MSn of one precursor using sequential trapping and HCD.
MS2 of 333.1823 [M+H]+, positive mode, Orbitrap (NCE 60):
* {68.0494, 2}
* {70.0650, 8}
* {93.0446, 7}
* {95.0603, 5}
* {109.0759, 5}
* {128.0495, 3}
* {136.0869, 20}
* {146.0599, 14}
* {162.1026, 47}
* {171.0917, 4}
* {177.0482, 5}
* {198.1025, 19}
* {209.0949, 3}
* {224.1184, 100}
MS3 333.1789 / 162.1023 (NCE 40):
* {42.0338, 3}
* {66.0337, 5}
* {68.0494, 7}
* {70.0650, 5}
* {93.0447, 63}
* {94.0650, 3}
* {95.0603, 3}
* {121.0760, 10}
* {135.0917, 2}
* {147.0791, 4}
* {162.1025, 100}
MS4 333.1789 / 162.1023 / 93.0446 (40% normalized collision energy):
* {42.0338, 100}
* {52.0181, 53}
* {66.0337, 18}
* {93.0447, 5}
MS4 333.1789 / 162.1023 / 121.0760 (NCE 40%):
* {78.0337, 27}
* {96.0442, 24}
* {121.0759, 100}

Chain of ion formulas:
C19H21N6+, minus C10H9N3 gives C9H12N3+, minus C4H7N gives C5H5N2+
C19H21N6+, minus C10H9N3 gives C9H12N3+, minus C2H3N gives C7H9N2+
Predicted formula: C19H20N6
Any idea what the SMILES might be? C1CN(c2cc(-c3ccccc3)ncn2)CCN1c1ccnc(C)n1
